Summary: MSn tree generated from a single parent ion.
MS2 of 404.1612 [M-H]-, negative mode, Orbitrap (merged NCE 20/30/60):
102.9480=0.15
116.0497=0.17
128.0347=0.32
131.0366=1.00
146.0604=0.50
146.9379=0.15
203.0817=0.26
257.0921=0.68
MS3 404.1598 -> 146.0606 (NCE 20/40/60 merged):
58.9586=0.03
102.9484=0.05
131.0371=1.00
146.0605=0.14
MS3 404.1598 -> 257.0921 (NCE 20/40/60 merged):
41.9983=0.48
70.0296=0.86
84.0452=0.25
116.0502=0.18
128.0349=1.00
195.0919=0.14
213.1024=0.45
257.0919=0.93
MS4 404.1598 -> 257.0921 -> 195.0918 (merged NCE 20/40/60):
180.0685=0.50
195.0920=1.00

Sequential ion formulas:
C23H22N3O4- -(C14H14N2O3)-> C9H8NO-
C23H22N3O4- -(C9H9NO)-> C14H13N2O3- -(CH2O3)-> C13H11N2-
formula: C23H23N3O4
smiles: COc1ccc2c(ccn2CCC(=O)NC(Cc2c[nH]c3ccccc23)C(=O)O)c1
